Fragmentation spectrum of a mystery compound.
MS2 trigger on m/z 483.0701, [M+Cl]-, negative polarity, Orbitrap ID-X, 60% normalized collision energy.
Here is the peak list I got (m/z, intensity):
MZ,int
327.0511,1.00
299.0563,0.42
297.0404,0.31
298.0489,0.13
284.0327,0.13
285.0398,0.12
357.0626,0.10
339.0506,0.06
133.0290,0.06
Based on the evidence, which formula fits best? C21H20O11. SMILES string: O=c1cc(-c2ccc(O)c(O)c2)oc2c(C3OC(CO)C(O)C(O)C3O)c(O)cc(O)c12. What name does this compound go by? Orientin. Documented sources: Passiflora incarnata, Vitex polygama, among others.
